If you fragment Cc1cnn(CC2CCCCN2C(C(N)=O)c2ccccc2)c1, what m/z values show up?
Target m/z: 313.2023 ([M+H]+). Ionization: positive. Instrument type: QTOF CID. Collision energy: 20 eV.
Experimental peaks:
strong (>30%): 313.2029 268.1815 231.1499
medium (5-30%): 186.1281 180.1499 126.0917 98.0967
weak (<5%): 134.0610
